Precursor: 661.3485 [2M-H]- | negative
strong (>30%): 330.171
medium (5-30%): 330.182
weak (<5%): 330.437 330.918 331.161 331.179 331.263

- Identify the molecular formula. C19H25NO4
- Peak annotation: 330.171 C19H24NO4-
- Instrument: Bruker timsTOF Pro 2
- Which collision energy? 20 eV
- CCS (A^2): 251.9
